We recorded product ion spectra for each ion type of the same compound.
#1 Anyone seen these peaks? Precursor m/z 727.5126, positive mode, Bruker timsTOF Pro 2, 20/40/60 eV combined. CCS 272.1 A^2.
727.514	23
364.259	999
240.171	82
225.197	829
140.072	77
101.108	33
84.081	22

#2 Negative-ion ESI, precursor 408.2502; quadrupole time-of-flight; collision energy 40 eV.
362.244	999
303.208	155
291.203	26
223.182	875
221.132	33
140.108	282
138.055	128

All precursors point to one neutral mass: 363.2527 from 727.5126 as [2M+H]+, 363.2520 from 408.2502 as [M+HCOO]-.
{"formula": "C20H33N3O3", "fragments": "from the [2M+H]+ precursor, 364.259 C20H34N3O3+; 240.171 C12H22N3O2+; 225.197 C13H25N2O+; 140.072 C7H10NO2+; 101.108 C5H13N2+", "smiles": "CC1CN(C(=O)C2CCNC(=O)CC2)CC1NC(=O)CC1CCCCC1", "name": "rac-2-cyclohexyl-N-[(3R,4S)-4-methyl-1-(7-oxoazepane-4-carbonyl)pyrrolidin-3-yl]acetamide"}
